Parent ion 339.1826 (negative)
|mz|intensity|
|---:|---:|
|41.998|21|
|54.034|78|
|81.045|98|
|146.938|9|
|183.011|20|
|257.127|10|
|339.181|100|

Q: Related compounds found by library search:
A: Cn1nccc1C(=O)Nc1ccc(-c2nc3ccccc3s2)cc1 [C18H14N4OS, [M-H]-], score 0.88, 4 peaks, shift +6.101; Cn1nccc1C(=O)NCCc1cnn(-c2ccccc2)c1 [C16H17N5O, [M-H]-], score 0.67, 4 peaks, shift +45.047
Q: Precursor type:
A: [M-H]-
Q: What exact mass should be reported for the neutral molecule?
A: 340.1899
Q: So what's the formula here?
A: C19H24N4O2
Q: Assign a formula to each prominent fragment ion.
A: 41.998 CNO-
Q: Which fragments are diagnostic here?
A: 41.998 = cyanate
Q: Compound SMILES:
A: CC(C)CC(=O)N1CCc2cc(CNC(=O)c3ccnn3C)ccc21
Q: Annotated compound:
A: 1-METHYL-N-{[1-(3-METHYLBUTANOYL)-2,3-DIHYDRO-1H-INDOL-5-YL]METHYL}-1H-PYRAZOLE-5-CARBOXAMIDE
Q: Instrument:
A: Orbitrap ID-X
Q: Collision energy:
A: merged NCE 20/30/60
